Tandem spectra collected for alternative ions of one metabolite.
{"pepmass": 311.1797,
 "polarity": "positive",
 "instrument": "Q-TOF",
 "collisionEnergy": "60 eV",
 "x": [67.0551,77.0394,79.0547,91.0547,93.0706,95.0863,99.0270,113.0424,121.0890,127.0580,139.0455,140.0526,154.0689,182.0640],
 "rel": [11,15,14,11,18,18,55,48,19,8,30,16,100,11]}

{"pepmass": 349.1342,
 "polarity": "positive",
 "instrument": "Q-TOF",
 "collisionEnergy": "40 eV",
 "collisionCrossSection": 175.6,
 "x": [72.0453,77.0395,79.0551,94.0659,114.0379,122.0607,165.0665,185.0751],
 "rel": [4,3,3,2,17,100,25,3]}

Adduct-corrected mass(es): 310.1724 from 311.1797 as [M+H]+; 310.1710 from 349.1342 as [M+K]+.
1. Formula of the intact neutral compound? C16H26N2O2S
2. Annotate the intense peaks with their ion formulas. from the [M+H]+ precursor, 154.0689 C8H12NS+, 139.0455 C7H9NS+, 121.0890 C8H11N+, 95.0863 C7H11+, 93.0706 C7H9+
3. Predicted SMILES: Cc1sc(CC(=O)NC2CCC(CO)CC2)nc1C(C)C
4. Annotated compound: 2-[5-methyl-4-(propan-2-yl)-1,3-thiazol-2-yl]-N-[(1r,4r)-4-(hydroxymethyl)cyclohexyl]acetamide
